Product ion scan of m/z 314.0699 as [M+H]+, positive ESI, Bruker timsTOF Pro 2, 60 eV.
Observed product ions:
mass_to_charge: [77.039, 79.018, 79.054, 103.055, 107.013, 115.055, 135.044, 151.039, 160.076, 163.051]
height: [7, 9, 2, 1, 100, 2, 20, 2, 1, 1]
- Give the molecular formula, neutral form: C13H15NO6S
- Present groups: carboxylic acid; sulfonamide; benzene ring; pyrrolidine
- Assigned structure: c1cc(S(=O)(=O)N2CCC(C(=O)O)C2)cc2c1OCCO2
